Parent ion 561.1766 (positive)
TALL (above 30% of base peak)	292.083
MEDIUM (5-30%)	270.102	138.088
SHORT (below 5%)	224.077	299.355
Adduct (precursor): [2M+Na]+. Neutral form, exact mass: 269.0931. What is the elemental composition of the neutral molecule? C12H16ClN3O2. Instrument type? Bruker timsTOF Pro 2. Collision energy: 40 eV. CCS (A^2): 221.7.
